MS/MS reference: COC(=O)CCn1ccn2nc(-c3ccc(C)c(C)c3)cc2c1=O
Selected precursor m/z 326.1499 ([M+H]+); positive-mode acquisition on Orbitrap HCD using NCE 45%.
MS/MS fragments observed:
ion 55.0176: 0.25 "C3H3O+", ion 81.0444: 0.03, ion 87.0437: 0.28 "C4H7O2+", ion 109.0393: 0.09,
ion 195.0764: 0.06, ion 197.1073: 0.04, ion 213.1023: 0.14, ion 225.1018: 0.06,
ion 239.1055: 0.03, ion 240.1134: 1.00 "C14H14N3O+", ion 252.1134: 0.13 "C15H14N3O+", ion 326.1505: 0.18 "C18H20N3O3+"
